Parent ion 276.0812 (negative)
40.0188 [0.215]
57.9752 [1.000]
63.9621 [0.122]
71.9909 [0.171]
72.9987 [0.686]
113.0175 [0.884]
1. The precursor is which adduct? [M-H]-
2. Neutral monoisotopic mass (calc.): 277.0885
3. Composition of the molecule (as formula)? C13H15N3O2S
4. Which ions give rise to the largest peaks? 113.0175 C4H5N2S-, 40.0188 C2H2N-
5. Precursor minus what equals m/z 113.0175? C9H9NO2
6. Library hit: 2-{methyl[(5-methyl-1,3,4-thiadiazol-2-yl)methyl]amino}-2-phenylacetic acid
7. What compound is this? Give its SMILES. Cc1nnc(CN(C)C(C(=O)O)c2ccccc2)s1
8. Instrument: Orbitrap ID-X
9. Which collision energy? NCE 60
